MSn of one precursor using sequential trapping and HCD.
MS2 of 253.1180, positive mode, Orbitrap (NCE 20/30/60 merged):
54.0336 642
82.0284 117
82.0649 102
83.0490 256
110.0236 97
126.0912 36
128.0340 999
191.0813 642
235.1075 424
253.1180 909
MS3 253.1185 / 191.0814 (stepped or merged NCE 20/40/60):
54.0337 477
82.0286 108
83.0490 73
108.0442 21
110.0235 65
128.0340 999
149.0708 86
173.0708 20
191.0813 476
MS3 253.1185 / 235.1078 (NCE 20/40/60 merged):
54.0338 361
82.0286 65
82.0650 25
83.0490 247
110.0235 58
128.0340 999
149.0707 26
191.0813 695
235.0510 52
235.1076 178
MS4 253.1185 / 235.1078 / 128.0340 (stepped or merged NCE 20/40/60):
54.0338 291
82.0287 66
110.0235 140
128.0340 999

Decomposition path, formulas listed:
C12H17N2O4+, minus C2H6O2 gives C10H11N2O2+
C12H17N2O4+, minus H2O gives C12H15N2O3+
adduct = [M+H]+
formula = C12H16N2O4
smiles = Cc1nc(C(=O)N2CCC(CC(=O)O)CC2)co1
